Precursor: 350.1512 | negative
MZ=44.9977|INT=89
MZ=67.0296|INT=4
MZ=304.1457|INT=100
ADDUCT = [M+HCOO]-
CANDIDATE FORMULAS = C19H19N3O (+0.6 ppm), C13H24ClF4N (-1.1 ppm), C9H17F2N9O (+1.9 ppm), C7H22F2N7O2P (-3.5 ppm), C17H24NO2P (-4.8 ppm); 11 CHNOPSFCl formulas within 5 ppm
FORMULA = C19H19N3O
FRAGMENTS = 304.1457 C19H18N3O-, 67.0296 C3H3N2-
SMILES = O=C(NCCCn1ccnc1)c1ccc(-c2ccccc2)cc1
INSTRUMENT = Orbitrap ID-X
COLLISION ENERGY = NCE 20
